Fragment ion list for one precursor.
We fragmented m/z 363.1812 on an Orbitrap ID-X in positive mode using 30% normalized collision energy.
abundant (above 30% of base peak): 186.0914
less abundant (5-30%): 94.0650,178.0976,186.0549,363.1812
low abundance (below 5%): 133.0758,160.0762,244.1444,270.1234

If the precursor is [M+H]+, then M = 363.1812 - 1.0073 = 362.1739 Da.
Formula: C21H22N4O2, -1.0 ppm, RDBE 13 (one of 33 candidates at 5 ppm).
So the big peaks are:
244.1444 C14H18N3O+, loss of C7H5NO
186.0914 C12H12NO+, loss of C9H11N3O
186.0549 C11H8NO2+, loss of C10H15N3
178.0976 C9H12N3O+, loss of C12H11NO
94.0650 C6H8N+, loss of C15H15N3O2
The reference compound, Cc1cc(C(=O)N2CCCC(c3nc4ccccc4o3)C2)nc(C2CC2)n1, has the formula C21H22N4O2.
Without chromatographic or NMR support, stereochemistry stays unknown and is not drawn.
